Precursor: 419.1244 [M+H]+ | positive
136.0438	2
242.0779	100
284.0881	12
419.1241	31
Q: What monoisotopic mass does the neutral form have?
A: 418.1163
Q: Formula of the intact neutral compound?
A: C21H20F2N2O3S
Q: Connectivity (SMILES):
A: O=S1(=O)CCC(NC(=O)CCc2c(-c3ccc(F)cc3)[nH]c3ccc(F)cc23)C1
Q: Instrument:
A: Bruker timsTOF Pro 2
Q: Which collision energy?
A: 20 eV
Q: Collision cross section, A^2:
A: 186.4
